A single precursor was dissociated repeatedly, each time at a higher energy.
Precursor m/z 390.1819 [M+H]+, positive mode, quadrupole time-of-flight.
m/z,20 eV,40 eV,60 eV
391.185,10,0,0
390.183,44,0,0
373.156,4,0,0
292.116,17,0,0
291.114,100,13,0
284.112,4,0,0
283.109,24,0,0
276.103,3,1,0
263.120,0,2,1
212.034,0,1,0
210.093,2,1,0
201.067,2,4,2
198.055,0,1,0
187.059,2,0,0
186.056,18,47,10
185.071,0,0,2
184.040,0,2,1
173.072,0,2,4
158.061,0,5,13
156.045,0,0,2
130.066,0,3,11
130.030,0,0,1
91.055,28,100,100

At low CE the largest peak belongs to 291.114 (C18H15N2O2+); by high CE, 91.055 (C7H7+) is largest.
1. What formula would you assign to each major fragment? 291.114 C18H15N2O2+; 283.109 C16H15N2O3+; 186.056 C11H8NO2+; 158.061 C10H8NO+; 130.066 C9H8N+; 91.055 C7H7+
2. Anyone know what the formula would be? C23H23N3O3
3. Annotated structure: O=C1c2ccccc2N2C(=O)CCC2(C(=O)NCC2CC2)N1Cc1ccccc1
